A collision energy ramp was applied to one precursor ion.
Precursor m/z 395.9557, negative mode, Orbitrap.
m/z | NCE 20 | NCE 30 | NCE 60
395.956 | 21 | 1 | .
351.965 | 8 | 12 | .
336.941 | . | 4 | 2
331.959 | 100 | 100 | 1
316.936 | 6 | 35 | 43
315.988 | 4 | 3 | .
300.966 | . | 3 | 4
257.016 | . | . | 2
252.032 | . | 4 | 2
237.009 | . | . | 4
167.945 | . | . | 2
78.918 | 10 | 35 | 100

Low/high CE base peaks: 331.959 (C14H8BrClN3-) / 78.918 (Br-).
{"adduct": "[M-H]-", "fragments": "351.965 C14H9BrClFN3-; 331.959 C14H8BrClN3-; 78.918 Br-", "formula": "C15H10BrClFN3O2", "smiles": "Cn1cnc2c(F)c(Nc3ccc(Br)cc3Cl)c(C(=O)O)cc21"}
